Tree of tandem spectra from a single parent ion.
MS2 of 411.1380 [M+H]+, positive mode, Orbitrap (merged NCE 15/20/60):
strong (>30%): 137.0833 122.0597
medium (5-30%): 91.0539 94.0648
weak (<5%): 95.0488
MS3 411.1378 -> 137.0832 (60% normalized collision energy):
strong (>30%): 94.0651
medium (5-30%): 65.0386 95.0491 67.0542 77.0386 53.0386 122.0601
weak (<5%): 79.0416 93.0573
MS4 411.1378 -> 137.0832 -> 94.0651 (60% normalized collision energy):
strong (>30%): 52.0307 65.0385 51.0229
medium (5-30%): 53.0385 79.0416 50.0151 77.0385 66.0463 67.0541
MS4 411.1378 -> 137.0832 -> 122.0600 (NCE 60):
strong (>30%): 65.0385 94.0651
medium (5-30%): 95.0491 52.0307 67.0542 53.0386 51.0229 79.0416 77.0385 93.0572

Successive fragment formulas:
C22H23N2O4S+ -(C14H12NO3S)-> C8H11NO+ -(C2H3O)-> C6H8N+
C22H23N2O4S+ -(C14H12NO3S)-> C8H11NO+ -(CH3)-> C7H8NO+
Formula	C22H22N2O4S
Smiles	COc1ccccc1N(C)S(=O)(=O)c1ccc(C(=O)NCc2ccccc2)cc1
